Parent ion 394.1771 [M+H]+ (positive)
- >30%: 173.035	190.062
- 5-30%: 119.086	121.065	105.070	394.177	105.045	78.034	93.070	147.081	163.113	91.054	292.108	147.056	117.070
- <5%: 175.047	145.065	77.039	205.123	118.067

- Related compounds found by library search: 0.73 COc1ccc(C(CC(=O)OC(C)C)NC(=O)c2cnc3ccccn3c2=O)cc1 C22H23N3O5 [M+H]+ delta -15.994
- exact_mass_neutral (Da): 393.1689
- What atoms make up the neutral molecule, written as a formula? C22H23N3O4
- Precursor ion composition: C22H24N3O4+
- Product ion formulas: 190.062 C9H8N3O2+; 173.035 C9H5N2O2+; 163.113 C11H15O+; 147.081 C10H11O+; 119.086 C9H11+; 105.070 C8H9+; 93.070 C7H9+; 91.054 C7H7+
- The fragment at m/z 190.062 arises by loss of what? C13H16O2
- Annotation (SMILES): Cc1ccc(C(CC(=O)OC(C)C)NC(=O)c2cnc3ccccn3c2=O)cc1
- Which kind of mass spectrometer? Bruker timsTOF Pro 2
- CE: stepped 20/40/60 eV
- CCS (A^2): 200.8
